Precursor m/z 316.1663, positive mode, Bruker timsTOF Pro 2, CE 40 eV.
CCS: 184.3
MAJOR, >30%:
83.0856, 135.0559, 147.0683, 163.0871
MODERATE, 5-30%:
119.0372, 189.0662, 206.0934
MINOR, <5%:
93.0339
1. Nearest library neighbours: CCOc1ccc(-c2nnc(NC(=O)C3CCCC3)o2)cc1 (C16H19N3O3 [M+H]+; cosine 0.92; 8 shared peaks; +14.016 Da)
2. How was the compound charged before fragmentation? [M+H]+
3. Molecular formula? C17H21N3O3
4. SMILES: CCOc1ccc(-c2nnc(NC(=O)C3CCCCC3)o2)cc1
